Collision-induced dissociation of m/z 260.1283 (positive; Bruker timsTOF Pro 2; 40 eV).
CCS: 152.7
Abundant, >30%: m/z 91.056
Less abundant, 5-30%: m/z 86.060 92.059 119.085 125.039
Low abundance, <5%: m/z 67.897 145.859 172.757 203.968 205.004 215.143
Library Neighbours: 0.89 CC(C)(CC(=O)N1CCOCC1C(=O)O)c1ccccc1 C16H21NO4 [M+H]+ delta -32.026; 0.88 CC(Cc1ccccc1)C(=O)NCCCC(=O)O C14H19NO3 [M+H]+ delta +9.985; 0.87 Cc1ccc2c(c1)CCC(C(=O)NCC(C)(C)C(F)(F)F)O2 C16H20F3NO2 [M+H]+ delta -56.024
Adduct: [M+H-H2O]+
Candidate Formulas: C15H19NO4 (+0.7 ppm), C13H21F2NOS (+1.4 ppm), C10H20ClN5O2 (+3.7 ppm), C9H20N5O3P (+4.4 ppm), C10H19F4NO3 (+5.3 ppm); 15 CHNOPSFCl formulas within 10 ppm
Formula: C15H19NO4
Smiles: CC(Cc1ccccc1)C(=O)N1CCOCC1C(=O)O
